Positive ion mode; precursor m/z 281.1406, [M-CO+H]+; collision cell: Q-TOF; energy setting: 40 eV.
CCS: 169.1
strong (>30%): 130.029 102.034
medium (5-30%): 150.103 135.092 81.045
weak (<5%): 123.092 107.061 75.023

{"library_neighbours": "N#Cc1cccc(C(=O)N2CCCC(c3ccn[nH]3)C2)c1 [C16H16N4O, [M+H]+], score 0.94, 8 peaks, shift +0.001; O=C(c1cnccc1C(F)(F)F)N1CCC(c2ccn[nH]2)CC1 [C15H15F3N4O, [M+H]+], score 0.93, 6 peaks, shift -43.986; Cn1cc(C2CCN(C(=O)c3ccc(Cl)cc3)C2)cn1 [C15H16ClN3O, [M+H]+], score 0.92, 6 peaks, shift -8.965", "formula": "C16H21ClN2O2", "groups": "amide; benzene ring; pyrrolidine; aryl chloride", "name": "1-(3-chlorobenzoyl)-N,N-diethylpyrrolidine-2-carboxamide", "smiles": "CCN(CC)C(=O)C1CCCN1C(=O)c1cccc(Cl)c1"}
